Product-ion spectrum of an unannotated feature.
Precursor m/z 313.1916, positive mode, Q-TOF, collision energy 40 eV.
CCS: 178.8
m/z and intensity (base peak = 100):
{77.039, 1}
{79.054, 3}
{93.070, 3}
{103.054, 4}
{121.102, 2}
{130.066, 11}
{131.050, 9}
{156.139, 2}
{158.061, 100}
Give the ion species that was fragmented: [M+H]+. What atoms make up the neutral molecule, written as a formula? C19H24N2O2. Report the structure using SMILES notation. O=c1[nH]cc(CNCC2(C3(O)CCC3)CCC2)c2ccccc12.
